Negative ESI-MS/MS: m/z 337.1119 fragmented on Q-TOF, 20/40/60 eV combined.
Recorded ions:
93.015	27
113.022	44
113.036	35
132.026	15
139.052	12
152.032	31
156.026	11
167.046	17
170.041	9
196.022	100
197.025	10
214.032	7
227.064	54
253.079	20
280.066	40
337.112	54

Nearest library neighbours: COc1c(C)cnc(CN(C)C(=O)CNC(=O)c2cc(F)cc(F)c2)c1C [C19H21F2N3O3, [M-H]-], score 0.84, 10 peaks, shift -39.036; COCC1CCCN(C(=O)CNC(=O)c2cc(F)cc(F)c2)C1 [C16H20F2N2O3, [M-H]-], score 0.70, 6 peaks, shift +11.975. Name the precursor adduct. [M-H]-. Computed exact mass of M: 338.1190. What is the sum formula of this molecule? C15H16F2N4O3. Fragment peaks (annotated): 227.064 C10H9F2N2O2-; 196.022 C9H4F2NO2-; 156.026 C7H4F2NO-; 152.032 C8H4F2N-; 132.026 C8H3FN-; 113.036 C4H5N2O2-; 113.022 C6H3F2-; 93.015 C6H2F-. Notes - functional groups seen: amide, benzene ring, aryl fluoride. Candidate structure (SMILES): Cc1noc(C(C)N(C)C(=O)CNC(=O)c2cc(F)cc(F)c2)n1.
